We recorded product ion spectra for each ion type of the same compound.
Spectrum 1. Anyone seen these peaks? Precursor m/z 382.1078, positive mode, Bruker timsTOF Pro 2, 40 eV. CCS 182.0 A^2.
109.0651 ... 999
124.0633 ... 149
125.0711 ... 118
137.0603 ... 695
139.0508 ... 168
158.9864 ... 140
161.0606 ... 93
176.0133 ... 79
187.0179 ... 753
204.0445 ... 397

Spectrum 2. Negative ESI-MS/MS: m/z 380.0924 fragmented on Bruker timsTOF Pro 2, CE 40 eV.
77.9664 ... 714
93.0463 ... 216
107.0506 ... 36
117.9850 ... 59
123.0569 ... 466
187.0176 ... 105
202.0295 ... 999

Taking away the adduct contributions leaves 381.1005 from 382.1078 as [M+H]+, 381.0997 from 380.0924 as [M-H]-.
Q: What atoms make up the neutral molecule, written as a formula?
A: C16H19N3O6S
Q: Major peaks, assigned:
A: from the [M+H]+ precursor, 158.9864 C4H3N2O3S+; 137.0603 C8H9O2+; 125.0711 C6H9N2O+; 124.0633 C6H8N2O+; 109.0651 C7H9O+
Q: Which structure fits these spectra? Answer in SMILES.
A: COc1cccc(C(CC(=O)O)NS(=O)(=O)c2cnn3c2OCCC3)c1
Q: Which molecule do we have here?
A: 3-(3-methoxyphenyl)-3-{5H,6H,7H-pyrazolo[3,2-b][1,3]oxazine-3-sulfonamido}propanoic acid
